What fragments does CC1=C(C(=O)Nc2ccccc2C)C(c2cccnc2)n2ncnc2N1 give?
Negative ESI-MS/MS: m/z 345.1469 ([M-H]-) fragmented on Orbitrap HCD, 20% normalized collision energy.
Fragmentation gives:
133.0522 ... 11 C6H5N4-
212.0942 ... 100 C11H10N5-
239.0814 ... 14 C12H9N5O-
266.1048 ... 14 C14H12N5O-
345.1469 ... 36 C19H17N6O-
